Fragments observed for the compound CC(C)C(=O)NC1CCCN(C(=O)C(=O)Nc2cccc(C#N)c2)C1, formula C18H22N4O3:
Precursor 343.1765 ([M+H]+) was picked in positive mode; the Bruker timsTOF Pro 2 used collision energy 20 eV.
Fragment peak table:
71.0495 : 38 C4H7O+
84.0812 : 88 C5H10N+
110.0605 : 37 C6H8NO+
127.0872 : 52 C6H11N2O+
197.1287 : 211 C10H17N2O2+
255.1239 : 30 C14H15N4O+
256.1086 : 159 C14H14N3O2+
273.1352 : 1000 C14H17N4O2+
343.1772 : 949 C18H23N4O3+
